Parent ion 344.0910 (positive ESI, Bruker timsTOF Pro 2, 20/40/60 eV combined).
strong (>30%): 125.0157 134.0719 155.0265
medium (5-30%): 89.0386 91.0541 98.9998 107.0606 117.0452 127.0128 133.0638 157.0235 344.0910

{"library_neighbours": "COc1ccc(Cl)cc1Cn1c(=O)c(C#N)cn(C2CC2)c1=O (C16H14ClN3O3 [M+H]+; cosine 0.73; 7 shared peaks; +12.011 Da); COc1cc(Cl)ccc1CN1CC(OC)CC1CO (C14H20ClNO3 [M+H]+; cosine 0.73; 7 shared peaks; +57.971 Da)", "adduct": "[M+H]+", "formula": "C16H14ClN5O2", "fragments": "155.0265 C8H8ClO+, 133.0638 C9H9O+, 125.0157 C7H6Cl+, 91.0541 C7H7+, 89.0386 C7H5+", "diagnostic_ions": "125.0157 = chlorobenzyl; 91.0541 = benzyl/tropylium", "name": "2-(5-chloro-2-methoxyphenyl)-N-[3-(1H-1,2,3,4-tetrazol-1-yl)phenyl]acetamide", "smiles": "c1(NC(=O)Cc2cc(Cl)ccc2OC)cccc(-n2cnnn2)c1"}
